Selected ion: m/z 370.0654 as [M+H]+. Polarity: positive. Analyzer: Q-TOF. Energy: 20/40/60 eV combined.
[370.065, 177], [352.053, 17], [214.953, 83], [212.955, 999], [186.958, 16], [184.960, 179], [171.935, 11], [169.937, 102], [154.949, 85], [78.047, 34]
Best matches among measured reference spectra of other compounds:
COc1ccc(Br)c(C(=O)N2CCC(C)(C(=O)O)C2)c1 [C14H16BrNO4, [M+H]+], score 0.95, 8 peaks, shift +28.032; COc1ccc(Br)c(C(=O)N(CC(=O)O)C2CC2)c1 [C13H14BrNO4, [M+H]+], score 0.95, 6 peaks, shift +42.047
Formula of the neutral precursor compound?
C16H20BrNO4
What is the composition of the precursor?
C16H21BrNO4+
Major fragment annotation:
212.955 C8H6BrO2+, 184.960 C7H6BrO+, 169.937 C6H3BrO+, 154.949 C6H4Br+, 78.047 C6H6+
Elucidated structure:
COc1ccc(Br)c(C(=O)N2CCCC(CCC(=O)O)C2)c1
Chemical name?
3-[1-(2-bromo-5-methoxybenzoyl)piperidin-3-yl]propanoic acid
